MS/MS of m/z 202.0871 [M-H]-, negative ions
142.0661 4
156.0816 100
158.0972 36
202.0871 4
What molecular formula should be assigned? C12H13NO2
Identify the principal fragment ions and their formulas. 158.0972 C11H12N-, 156.0816 C11H10N-, 142.0661 C10H8N-
Which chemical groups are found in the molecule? carboxylic acid; benzene ring
Identify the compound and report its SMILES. CC1=Nc2cccc(C(=O)O)c2C1(C)C
Molecule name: 2,3,3-trimethyl-3H-indole-4-carboxylic acid
Instrument: Orbitrap ID-X
Collision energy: NCE 30
